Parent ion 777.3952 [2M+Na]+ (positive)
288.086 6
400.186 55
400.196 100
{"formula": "C19H25F2N5O", "instrument": "Bruker timsTOF Pro 2", "collision_energy": "60 eV", "ccs": "291.4"}
